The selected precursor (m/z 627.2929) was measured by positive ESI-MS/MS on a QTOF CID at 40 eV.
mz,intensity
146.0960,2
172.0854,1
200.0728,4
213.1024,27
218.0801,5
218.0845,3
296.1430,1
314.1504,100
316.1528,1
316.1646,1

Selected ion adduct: [2M+H]+. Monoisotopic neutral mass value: 313.1426. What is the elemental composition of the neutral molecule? C17H19N3O3. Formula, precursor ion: C34H39N6O6+. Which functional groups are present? carboxylic acid, amide, benzene ring, pyrazole. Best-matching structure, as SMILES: Cc1cc(C)n(Cc2ccc(C(=O)NC3(C(=O)O)CC3)cc2)n1.
